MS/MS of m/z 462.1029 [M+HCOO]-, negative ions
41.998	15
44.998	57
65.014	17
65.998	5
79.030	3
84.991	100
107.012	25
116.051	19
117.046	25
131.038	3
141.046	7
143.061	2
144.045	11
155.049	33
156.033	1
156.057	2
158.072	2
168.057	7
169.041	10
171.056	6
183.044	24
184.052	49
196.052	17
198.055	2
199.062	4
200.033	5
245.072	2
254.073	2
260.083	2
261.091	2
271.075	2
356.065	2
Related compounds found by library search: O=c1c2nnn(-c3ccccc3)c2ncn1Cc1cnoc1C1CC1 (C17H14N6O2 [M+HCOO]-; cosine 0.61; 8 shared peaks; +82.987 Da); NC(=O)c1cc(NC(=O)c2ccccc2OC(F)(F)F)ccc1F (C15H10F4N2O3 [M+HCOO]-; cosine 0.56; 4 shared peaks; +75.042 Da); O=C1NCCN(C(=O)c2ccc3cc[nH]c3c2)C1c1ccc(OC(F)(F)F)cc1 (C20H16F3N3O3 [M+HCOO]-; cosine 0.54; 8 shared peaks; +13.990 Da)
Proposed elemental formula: C19H14F3N5O3
Assign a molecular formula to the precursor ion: C20H15F3N5O5-
Annotate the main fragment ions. 84.991 CF3O-; 41.998 CNO-
Elucidated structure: O=c1c2nnn(-c3ccccc3)c2ncn1CC(O)c1ccc(OC(F)(F)F)cc1
Which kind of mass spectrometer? Orbitrap ID-X
Energy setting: NCE 60%
